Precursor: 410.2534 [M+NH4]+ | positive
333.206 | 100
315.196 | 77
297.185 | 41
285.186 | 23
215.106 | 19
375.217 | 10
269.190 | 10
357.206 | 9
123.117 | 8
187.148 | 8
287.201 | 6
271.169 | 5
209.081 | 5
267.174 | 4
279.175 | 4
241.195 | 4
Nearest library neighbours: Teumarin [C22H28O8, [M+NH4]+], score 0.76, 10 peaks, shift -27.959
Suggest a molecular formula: C22H32O6
Looking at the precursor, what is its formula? C22H36NO6+
Which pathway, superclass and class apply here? Terpenoids / Diterpenoids / Labdane diterpenoids
What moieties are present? carboxylic acid, ester, aldehyde, alcohol
Assigned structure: CC(=O)OCC(=CC(=O)O)CCC1C(C=O)=CC(O)C2C(C)(C)CCCC12C
Biological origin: Acritopappus confertus
Instrument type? Orbitrap ID-X
Which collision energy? NCE 20
